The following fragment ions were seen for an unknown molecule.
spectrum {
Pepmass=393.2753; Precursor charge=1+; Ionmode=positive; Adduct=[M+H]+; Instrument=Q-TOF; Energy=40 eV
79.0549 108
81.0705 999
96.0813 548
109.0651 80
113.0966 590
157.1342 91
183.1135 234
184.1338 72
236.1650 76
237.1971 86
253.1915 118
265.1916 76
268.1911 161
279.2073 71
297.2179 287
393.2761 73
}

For [M+H]+ the neutral molecule weighs 393.2753 - 1.0073 = 392.2680.
At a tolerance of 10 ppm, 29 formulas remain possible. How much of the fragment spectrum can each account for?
C15H36N8O2S -0.4 ppm, 96%
C22H36N2O4 +1.3 ppm, 100%
C18H32N8O2 +8.2 ppm, 100%
Equal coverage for C22H36N2O4 and C18H32N8O2 in the MS/MS; the formula we report is C22H36N2O4 (+1.3 ppm, RDBE 6).
Fragment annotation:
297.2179 C16H29N2O3+, loss of C6H8O
183.1135 C9H15N2O2+, loss of C13H22O2
113.0966 C7H13O+, loss of C15H24N2O3
96.0813 C6H10N+, loss of C16H27NO4
81.0705 C6H9+, loss of C16H28N2O4
Verdict: 1-[4-(2-cyclopentyl-2-methoxyacetyl)-1-oxa-4,9-diazaspiro[5.5]undecan-9-yl]-2-cyclopropylpropan-1-one, formula C22H36N2O4, SMILES C1CCCC1C(OC)C(=O)N1CCOC2(CCN(C(=O)C(C)C3CC3)CC2)C1.
